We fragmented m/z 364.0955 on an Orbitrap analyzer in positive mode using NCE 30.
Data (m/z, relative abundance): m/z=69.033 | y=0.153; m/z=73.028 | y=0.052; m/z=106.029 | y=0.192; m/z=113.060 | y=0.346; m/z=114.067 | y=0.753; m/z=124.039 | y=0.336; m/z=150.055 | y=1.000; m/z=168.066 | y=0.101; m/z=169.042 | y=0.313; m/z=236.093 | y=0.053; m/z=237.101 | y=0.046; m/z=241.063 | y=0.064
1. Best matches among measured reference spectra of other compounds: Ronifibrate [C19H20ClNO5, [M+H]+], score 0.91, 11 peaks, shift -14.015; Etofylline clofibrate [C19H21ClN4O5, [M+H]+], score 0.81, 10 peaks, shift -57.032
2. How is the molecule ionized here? [M+H]+
3. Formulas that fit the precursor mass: C17H18FN3OS2 (+1.9 ppm), C18H18ClNO5 (+2.4 ppm), C16H20ClF2NO2S (+3.0 ppm), C20H9N7O (+3.8 ppm), C10H23Cl2N5O3S (-4.5 ppm); 53 CHNOPSFCl formulas within 5 ppm
4. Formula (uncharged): C18H18ClNO5
5. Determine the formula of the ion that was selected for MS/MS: C18H19ClNO5+
6. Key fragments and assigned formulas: 169.042 C9H10ClO+, 150.055 C8H8NO2+, 124.039 C6H6NO2+, 114.067 C6H10O2+, 113.060 C6H9O2+
7. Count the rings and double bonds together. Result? 10
8. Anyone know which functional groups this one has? ester, benzene ring, pyridine, aryl chloride
9. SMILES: CC(C)(Oc1ccc(Cl)cc1)C(=O)OCCOC(=O)c1cccnc1
10. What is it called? Etofibrate
